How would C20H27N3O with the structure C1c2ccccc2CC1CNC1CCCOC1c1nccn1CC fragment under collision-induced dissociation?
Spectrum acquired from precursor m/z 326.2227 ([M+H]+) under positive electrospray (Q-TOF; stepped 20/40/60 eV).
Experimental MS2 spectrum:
tall (>30%):
179.1190 [C10H15N2O+], 326.2232 [C20H28N3O+]
medium (5-30%):
81.0456 [C4H5N2+], 82.0531 [C4H6N2+], 109.0769 [C6H9N2+], 131.0866 [C10H11+], 151.0881 [C8H11N2O+]
short (<5%):
91.0548 [C7H7+], 111.0919 [C6H11N2+], 123.0565 [C6H7N2O+], 123.0925 [C7H11N2+], 137.0719 [C7H9N2O+], 149.1084 [C9H13N2+], 151.1239 [C9H15N2+], 216.1391 [C14H18NO+], 230.1542 [C15H20NO+]
CCS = 176.0
